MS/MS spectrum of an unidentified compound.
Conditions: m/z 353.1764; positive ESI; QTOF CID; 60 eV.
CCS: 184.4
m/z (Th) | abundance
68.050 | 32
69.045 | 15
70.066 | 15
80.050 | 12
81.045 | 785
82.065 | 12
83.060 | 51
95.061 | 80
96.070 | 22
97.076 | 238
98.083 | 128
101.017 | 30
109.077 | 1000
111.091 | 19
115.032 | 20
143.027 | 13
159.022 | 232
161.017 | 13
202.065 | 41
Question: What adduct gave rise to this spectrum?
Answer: [M+H]+
Question: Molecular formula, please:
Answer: C15H24N6O2S
Question: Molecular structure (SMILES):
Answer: c1cnc(CN2CCN(S(=O)(=O)c3cn(C)c(C)n3)CC2)n1CC
Question: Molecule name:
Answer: 1-[(1,2-dimethyl-1H-imidazol-4-yl)sulfonyl]-4-[(1-ethyl-1H-imidazol-2-yl)methyl]piperazine
